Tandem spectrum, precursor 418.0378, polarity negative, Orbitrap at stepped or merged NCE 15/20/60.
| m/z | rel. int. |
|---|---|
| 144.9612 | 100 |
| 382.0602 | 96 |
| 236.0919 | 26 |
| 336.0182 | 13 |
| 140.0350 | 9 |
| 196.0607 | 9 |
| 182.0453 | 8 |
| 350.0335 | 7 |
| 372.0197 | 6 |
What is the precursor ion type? [M+Cl]-
Which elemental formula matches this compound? C18H19Cl2NO4
Note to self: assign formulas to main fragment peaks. 382.0602 C18H18Cl2NO4-; 236.0919 C12H14NO4-; 144.9612 C6H3Cl2-
Observed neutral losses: ClH (hydrogen chloride) to 382.0602
Sum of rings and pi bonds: 9
Compound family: Hydropyridines
Best-matching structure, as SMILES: CCOC(=O)C1=C(C)NC(C)=C(C(=O)OC)C1c1cccc(Cl)c1Cl
Proper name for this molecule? felodipine
